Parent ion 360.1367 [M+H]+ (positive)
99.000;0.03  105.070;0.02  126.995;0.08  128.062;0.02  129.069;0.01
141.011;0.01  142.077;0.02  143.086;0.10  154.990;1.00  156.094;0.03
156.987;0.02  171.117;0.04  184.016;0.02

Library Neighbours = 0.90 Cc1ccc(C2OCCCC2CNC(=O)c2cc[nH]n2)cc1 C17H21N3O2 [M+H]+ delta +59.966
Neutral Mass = 359.1288
Formula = C20H22ClNO3
Precursor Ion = C20H23ClNO3+
Fragments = 171.117 C13H15+, 154.990 C7H4ClO2+, 143.086 C11H11+, 126.995 C6H4ClO+, 99.000 C5H4Cl+
Groups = amide, phenol, alcohol, benzene ring, piperidine, aryl chloride
Smiles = Cc1cccc(CC2(O)CCN(C(=O)c3cc(O)ccc3Cl)CC2)c1
Instrument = Bruker timsTOF Pro 2
Collision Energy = 40 eV
Ccs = 188.8
